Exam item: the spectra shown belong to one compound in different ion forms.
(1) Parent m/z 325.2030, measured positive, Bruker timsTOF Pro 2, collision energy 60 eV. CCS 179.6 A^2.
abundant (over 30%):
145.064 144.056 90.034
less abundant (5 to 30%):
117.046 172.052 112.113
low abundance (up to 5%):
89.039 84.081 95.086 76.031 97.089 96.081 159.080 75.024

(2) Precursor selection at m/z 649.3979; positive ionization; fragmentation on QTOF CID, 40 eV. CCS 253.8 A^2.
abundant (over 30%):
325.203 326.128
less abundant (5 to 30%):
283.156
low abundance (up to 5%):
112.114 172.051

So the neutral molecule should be 324.1957 from 325.2030 as [M+H]+; 324.1953 from 649.3979 as [2M+H]+.
Q: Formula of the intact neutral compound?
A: C19H24N4O
Q: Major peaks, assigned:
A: from the [M+H]+ precursor, 172.052 C9H6N3O+, 145.064 C10H9O+, 144.056 C8H6N3+, 112.113 C7H14N+, 90.034 C6H4N+
Q: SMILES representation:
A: C=CCC1N(C(=O)c2cccc(-n3cncn3)c2)CCCC1(C)C
